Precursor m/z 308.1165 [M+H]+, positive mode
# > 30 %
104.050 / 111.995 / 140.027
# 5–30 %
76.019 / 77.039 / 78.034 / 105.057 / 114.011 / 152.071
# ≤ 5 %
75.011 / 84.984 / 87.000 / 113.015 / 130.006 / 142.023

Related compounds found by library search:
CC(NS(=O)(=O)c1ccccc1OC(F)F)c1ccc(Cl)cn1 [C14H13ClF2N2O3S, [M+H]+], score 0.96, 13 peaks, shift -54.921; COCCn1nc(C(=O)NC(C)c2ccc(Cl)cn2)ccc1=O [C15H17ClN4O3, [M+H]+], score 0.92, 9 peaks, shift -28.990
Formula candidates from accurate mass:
C15H18ClN3O2 (+1.5 ppm), C7H16F3N5O5 (-3.7 ppm), C8H15ClFN9O (+6.5 ppm), C8H12F3N9O (-8.0 ppm), C12H22ClN3O2S (-9.4 ppm); 41 CHNOPSFCl formulas within 10 ppm
Suggest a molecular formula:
C15H18ClN3O2
Lost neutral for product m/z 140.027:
C8H12N2O2
Molecular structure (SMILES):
CC(NC(=O)c1cc(C(C)(C)C)on1)c1ccc(Cl)cn1
Instrument:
Bruker timsTOF Pro 2
CE:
60 eV
CCS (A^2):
178.4
